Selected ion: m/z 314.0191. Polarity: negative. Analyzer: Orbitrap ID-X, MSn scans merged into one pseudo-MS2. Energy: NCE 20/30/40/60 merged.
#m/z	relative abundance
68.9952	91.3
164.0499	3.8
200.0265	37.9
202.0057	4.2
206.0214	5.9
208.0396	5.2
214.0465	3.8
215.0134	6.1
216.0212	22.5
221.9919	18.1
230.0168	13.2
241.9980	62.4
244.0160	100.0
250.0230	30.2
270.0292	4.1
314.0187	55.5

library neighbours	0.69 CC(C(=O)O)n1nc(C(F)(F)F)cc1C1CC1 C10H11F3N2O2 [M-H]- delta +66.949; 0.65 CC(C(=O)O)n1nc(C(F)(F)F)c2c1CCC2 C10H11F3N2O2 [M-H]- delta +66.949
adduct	[M-H]-
neutral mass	315.0274
formula	C14H9ClF3NO2
fragments	250.0230 C13H7ClF2N-; 244.0160 C13H7ClNO2-; 241.9980 C11H4ClF3N-; 200.0265 C12H7ClN-; 68.9952 CF3-
np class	Alkaloids; Tryptophan alkaloids
name	efavirenz
smiles	O=C1Nc2ccc(Cl)cc2C(C#CC2CC2)(C(F)(F)F)O1
main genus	Stachybotrys
